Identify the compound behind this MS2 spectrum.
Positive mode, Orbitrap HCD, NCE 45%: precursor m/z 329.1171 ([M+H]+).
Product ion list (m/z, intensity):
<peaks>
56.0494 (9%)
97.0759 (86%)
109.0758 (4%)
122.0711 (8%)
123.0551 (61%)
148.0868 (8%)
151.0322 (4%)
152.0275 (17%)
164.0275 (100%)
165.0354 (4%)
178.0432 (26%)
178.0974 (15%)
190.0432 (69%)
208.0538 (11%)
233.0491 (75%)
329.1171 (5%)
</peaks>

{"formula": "C15H16N6OS", "smiles": "Cc1cc(C(=O)NC2CN(c3ncnc4ccsc34)C2)n(C)n1"}
